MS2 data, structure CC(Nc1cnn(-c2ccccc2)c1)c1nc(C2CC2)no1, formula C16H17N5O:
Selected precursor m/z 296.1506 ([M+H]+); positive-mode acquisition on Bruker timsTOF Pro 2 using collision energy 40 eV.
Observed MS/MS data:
**MAJOR, 30-100%** 83.061 [C4H7N2+], 104.050, 186.103 [C11H12N3+]
**MODERATE, 5-30%** 77.039 [C6H5+], 106.066, 117.058, 118.066, 128.050 [C9H6N+], 145.077 [C9H9N2+], 159.092, 169.076 [C11H9N2+]
CCS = 173.6
